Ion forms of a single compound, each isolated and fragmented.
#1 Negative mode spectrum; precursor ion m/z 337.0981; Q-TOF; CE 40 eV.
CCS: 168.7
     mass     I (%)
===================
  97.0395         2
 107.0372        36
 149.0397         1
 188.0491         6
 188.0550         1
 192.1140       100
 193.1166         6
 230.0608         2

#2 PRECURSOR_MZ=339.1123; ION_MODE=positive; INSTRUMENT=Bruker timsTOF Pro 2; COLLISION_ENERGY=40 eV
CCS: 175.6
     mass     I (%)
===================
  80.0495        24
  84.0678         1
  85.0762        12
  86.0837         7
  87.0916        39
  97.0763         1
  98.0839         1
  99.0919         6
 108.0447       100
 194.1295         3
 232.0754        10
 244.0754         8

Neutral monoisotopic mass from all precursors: 338.1054 from 337.0981 as [M-H]-, 338.1050 from 339.1123 as [M+H]+.
Formula: C14H18N4O4S
Fragments: from the [M+H]+ precursor, 232.0754 C8H14N3O3S+, 108.0447 C6H6NO+, 87.0916 C4H11N2+, 85.0762 C4H9N2+, 80.0495 C5H6N+
Smiles: O=S(=O)(Cc1ccon1)N1CCN(Cc2ncccc2O)CC1
